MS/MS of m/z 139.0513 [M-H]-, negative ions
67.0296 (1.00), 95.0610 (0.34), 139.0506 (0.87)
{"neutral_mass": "140.0586", "formula": "C6H8N2O2", "fragments": "95.0610 C5H7N2-; 67.0296 C3H3N2-", "rdbe": "4", "smiles": "Cc1cnn(CC(=O)O)c1", "instrument": "Orbitrap ID-X", "collision_energy": "NCE 15"}
